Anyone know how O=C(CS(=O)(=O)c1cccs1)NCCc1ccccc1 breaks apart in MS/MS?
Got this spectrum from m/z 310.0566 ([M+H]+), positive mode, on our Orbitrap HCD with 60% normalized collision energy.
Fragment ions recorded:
Abundant, above 30% of base peak: 105.0694
Less abundant, 5-30%: 79.0538, 103.0538, 146.9564
Low abundance, below 5%: 95.0487, 98.9894, 110.9894
